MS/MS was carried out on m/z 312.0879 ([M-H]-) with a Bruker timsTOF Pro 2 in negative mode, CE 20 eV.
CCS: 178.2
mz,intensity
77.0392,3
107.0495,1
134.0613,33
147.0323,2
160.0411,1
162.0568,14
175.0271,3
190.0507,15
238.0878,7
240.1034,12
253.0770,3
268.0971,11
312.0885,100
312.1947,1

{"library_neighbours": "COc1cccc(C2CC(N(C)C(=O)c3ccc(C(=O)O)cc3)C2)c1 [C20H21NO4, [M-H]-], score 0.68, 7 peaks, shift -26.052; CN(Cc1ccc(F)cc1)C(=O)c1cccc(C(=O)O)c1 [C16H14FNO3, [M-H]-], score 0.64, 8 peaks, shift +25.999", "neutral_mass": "313.0950", "candidate_formulas": "C17H15NO5 (+0.5 ppm), C11H21Cl2N3O3 (-2.6 ppm), C15H20FNOS2 (-5.9 ppm), C7H16ClF4N5O2 (+7.4 ppm); 52 CHNOPSFCl formulas within 10 ppm", "formula": "C17H15NO5", "precursor_ion": "C17H14NO5-", "fragments": "190.0507 C10H8NO3-; 162.0568 C9H8NO2-; 134.0613 C8H8NO-", "smiles": "c1cc(CN(C)C(=O)c2cccc(C(=O)O)c2)cc2c1OCO2"}
